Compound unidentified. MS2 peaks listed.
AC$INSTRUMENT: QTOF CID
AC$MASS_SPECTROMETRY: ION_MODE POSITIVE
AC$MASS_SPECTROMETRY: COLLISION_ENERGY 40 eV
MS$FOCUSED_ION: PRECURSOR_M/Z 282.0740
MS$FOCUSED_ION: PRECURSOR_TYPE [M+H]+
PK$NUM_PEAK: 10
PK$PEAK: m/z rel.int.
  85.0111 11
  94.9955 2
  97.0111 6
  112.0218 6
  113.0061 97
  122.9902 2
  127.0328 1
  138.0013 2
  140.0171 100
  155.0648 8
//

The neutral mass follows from [M+H]+ as 282.0740 - 1.0073 = 281.0667 Da.
Formula: C12H15N3OS2, +3.8 ppm, RDBE 7 (one of 42 candidates at 10 ppm).
Consistent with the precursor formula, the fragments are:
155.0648 C7H11N2S+, loss of C5H5NOS
140.0171 C6H6NOS+, loss of C6H10N2S
113.0061 C5H5OS+, loss of C7H11N3S
112.0218 C5H6NS+, loss of C7H10N2OS
97.0111 C5H5S+, loss of C7H11N3OS
85.0111 C4H5S+, loss of C8H11N3OS
On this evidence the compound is 5-({[5-(propan-2-yl)-1,3-thiazol-2-yl]amino}methyl)thiophene-3-carboxamide (C12H15N3OS2), SMILES CC(C)c1cnc(NCc2cc(C(N)=O)cs2)s1.
